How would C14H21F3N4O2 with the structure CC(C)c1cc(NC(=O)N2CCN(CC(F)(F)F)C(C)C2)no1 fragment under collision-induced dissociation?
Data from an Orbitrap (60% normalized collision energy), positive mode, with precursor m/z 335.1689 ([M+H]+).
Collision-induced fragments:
(41.0386 9)
(42.0338 8)
(58.0650 46)
(69.0082 10)
(69.9922 31)
(70.0286 9)
(82.0650 11)
(84.0806 12)
(106.0461 17)
(126.0524 50)
(153.0657 100)
(183.1105 13)
